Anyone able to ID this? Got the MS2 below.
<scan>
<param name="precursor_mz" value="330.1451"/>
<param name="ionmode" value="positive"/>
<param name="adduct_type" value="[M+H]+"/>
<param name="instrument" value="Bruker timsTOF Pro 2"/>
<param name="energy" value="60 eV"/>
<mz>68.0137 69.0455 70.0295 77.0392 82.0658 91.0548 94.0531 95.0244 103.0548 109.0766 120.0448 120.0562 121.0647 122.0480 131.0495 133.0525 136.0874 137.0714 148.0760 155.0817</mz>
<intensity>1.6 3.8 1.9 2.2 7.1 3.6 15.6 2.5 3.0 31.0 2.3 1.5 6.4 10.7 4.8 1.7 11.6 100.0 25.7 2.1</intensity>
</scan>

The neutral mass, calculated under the [M+H]+ assumption, is 330.1451 - 1.0073 = 329.1378 Da.
Tolerance 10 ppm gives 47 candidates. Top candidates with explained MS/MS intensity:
C17H19N3O4 +0.8 ppm, 100%
C10H19N9O2S -1.3 ppm, 100%
C14H20FN3O5 -2.7 ppm, 100%
C12H20ClN7O2 +3.4 ppm, 100%
Parsimony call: C17H19N3O4 (+0.8 ppm, RDBE 10) beats C10H19N9O2S, which covers the fragments equally but needs more heteroatom kinds.
Fragment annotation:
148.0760 C9H10NO+, loss of C8H10N2O3
137.0714 C7H9N2O+, loss of C10H11NO3
136.0874 C7H10N3+, loss of C10H10O4
131.0495 C9H7O+, loss of C8H13N3O3
122.0480 C6H6N2O+, loss of C11H14NO3
121.0647 C8H9O+, loss of C9H11N3O3
109.0766 C6H9N2+, loss of C11H11NO4
94.0531 C5H6N2+, loss of C12H14NO4
69.0455 C3H5N2+, loss of C14H15NO4
Each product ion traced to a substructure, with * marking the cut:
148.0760 *C1c2ccccc2OCCN1*
137.0714 *C(=O)c1c[nH]c(C(C)C)n1
121.0647 *CCOc1ccccc1*
109.0766 *c1c[nH]c(C(C)C)n1
Compound: CC(C)c1nc(C(=O)N2CCOc3ccccc3C2C(=O)O)c[nH]1; Formula: C17H19N3O4
